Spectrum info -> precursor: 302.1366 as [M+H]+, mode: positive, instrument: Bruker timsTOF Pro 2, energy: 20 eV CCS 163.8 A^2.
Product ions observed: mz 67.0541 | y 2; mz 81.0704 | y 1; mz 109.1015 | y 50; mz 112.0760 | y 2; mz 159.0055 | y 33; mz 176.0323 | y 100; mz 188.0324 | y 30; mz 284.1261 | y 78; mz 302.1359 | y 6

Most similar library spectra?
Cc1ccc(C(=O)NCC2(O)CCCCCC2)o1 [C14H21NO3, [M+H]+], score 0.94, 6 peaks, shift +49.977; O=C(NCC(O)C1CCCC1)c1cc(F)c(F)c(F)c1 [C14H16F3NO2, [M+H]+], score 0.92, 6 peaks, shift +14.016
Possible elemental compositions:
C15H18F3NO2 (+1.2 ppm), C13H15N7O2 (+2.0 ppm), C15H21F2NOS (-6.2 ppm), C8H21FN5O4P (-7.3 ppm); 33 CHNOPSFCl formulas within 10 ppm
MolecularFormula:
C15H18F3NO2
Top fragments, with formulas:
284.1261 C15H17F3NO+; 176.0323 C7H5F3NO+; 109.1015 C8H13+
What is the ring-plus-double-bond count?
6
Any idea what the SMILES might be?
CC1(CNC(=O)c2c(F)cc(F)cc2F)CCCCC1O
